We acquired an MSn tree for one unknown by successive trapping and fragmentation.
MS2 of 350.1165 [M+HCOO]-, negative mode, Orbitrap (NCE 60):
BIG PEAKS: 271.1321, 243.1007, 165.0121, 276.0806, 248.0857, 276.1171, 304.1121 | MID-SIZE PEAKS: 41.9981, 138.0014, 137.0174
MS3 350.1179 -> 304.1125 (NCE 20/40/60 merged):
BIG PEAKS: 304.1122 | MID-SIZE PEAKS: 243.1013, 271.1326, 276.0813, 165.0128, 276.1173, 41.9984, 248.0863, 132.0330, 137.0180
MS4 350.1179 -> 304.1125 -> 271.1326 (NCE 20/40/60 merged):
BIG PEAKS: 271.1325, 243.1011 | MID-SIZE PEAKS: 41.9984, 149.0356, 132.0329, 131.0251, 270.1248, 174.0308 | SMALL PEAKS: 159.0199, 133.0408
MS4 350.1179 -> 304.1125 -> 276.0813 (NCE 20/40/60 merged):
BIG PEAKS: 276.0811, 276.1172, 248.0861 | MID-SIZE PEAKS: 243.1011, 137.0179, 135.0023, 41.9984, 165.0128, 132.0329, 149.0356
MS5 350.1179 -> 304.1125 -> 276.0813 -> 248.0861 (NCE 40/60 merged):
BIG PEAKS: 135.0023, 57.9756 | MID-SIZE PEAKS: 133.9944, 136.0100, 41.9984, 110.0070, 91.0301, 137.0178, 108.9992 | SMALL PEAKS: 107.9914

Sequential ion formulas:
C16H20N3O4S- -(CH2O2)-> C15H18N3O2S- -(HS)-> C15H17N3O2-
C16H20N3O4S- -(CH2O2)-> C15H18N3O2S- -(C2H4)-> C13H14N3O2S- -(CO)-> C12H14N3OS-
Molecular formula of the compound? C15H19N3O2S. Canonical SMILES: CCC1(CNC(=O)c2cnc3c(c2)NC(=O)CS3)CCC1.
